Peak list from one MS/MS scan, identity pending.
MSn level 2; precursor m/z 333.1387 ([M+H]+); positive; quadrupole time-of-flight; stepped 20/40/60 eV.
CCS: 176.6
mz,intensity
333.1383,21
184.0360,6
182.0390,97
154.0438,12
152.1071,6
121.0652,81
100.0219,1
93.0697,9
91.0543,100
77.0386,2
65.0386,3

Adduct [M+H]+ -> M = 333.1387 - 1.0073 = 332.1314 Da
Taking C16H20N4O2S from the 65 candidates at 10 ppm (+2.2 ppm error, RDBE 9).
So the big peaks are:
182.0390 C7H8N3OS+, loss of C9H13NO
154.0438 C6H8N3S+, loss of C10H13NO2
152.1071 C9H14NO+, loss of C7H7N3OS
121.0652 C8H9O+, loss of C8H12N4OS
93.0697 C7H9+, loss of C9H12N4O2S
91.0543 C7H7+, loss of C9H14N4O2S; benzyl/tropylium
65.0386 C5H5+, loss of C11H16N4O2S
Candidate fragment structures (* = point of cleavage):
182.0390 *C(=O)CSc1nncn1C1CC1
154.0438 *CSc1nncn1C1CC1
152.1071 *N(C)Cc1ccccc1OC
121.0652 *Cc1ccccc1OC
Identification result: 2-[(4-cyclopropyl-4H-1,2,4-triazol-3-yl)sulfanyl]-N-[(2-methoxyphenyl)methyl]-N-methylacetamide (C16H20N4O2S) with SMILES C1(n2cnnc2SCC(=O)N(C)Cc2ccccc2OC)CC1.
Isomers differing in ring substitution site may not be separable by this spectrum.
